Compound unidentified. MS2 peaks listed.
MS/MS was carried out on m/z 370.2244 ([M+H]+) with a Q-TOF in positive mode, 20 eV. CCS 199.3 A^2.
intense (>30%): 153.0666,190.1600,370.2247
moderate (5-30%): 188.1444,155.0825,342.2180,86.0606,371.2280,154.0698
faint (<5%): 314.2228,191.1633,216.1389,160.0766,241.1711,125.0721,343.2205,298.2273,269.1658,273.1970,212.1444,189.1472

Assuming [M+H]+, what neutral mass results? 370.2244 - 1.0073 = 369.2171 Da.
Mass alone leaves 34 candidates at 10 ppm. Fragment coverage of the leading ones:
C17H28FN5O3 -1.3 ppm, 91%
C20H27N5O2 +1.8 ppm, 94%
C18H32N3O3P -2.7 ppm, 91%
C17H31N5O2S -7.4 ppm, 88%
Formula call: C20H27N5O2 | +1.8 ppm | RDBE 10
Peak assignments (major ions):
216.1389 C14H18NO+, loss of C6H10N4O
190.1600 C13H20N+, loss of C7H8N4O2
188.1444 C13H18N+, loss of C7H10N4O2
160.0766 C10H10NO+, loss of C10H18N4O
86.0606 C4H8NO+, loss of C16H20N4O
Substructure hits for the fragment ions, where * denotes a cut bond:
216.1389 *C(=O)N1CCc2ccc(C(C)(C)C)cc2C1
190.1600 *N1CCc2ccc(C(C)(C)C)cc2C1
188.1444 *N1CCc2ccc(C(C)(C)C)cc2C1
160.0766 *C(=O)N1CCc2ccc(*)cc2C1
The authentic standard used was 2-[4-(7-tert-butyl-1,2,3,4-tetrahydroisoquinoline-2-carbonyl)-1H-1,2,3-triazol-1-yl]-N,N-dimethylacetamide, C20H27N5O2, SMILES CN(C)C(=O)Cn1cc(C(=O)N2CCc3ccc(C(C)(C)C)cc3C2)nn1.
